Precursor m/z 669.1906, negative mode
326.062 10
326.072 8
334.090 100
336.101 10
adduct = [2M-H]-
neutral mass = 335.0991
formula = C17H18FNO3S
rdbe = 9
instrument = Bruker timsTOF Pro 2
collision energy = 20 eV
ccs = 259.8
